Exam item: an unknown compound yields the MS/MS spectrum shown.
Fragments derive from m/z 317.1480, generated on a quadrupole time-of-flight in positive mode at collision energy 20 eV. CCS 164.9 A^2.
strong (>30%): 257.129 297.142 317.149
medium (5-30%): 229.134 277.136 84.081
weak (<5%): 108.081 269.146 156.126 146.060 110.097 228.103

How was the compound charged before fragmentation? [M+H]+
Molecule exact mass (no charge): 316.1399
Precursor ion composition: C15H20F3N2O2+
For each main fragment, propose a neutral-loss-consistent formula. 297.142 C15H19F2N2O2+, 277.136 C15H18FN2O2+, 257.129 C15H17N2O2+, 108.081 C7H10N+, 84.081 C5H10N+
Molecular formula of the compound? C15H19F3N2O2
functional_groups: amide, primary amine, benzene ring, pyrrolidine, trifluoromethyl
Structure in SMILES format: CC(Oc1ccccc1C(F)(F)F)C(=O)N1CCC(CN)C1
